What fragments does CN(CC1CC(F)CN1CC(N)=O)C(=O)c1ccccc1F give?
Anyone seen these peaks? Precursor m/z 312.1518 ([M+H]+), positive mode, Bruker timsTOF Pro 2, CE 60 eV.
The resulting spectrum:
74.0160 4; 75.0234 7 C6H3+; 80.0500 3 C5H6N+; 82.0659 3 C5H8N+; 93.0579 4; 94.0660 29; 95.0300 49; 102.0721 2 C5H9FN+; 112.0567 3; 114.0724 22 C6H9FN+; 123.0250 100; 136.0568 4
CCS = 166.1
